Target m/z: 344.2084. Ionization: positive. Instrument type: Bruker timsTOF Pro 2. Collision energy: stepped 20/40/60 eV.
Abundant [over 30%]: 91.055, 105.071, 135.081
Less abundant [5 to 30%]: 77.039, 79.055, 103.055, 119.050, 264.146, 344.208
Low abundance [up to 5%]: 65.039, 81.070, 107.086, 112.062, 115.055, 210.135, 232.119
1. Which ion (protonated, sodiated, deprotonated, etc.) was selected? [M+H]+
2. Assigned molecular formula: C18H25N5O2
3. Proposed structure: c1cc(Cn2nnnc2N2CCOC3(CCCC3)C2)ccc1COC
